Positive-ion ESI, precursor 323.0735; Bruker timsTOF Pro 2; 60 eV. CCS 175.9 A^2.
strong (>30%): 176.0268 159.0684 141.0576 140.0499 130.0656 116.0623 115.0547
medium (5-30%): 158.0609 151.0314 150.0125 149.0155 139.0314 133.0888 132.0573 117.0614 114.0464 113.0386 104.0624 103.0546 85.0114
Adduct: [M+H]+
Formula: C14H15ClN4OS
Smiles: CC(NC(=O)N1CCc2cc(Cl)ccc2C1)c1csnn1
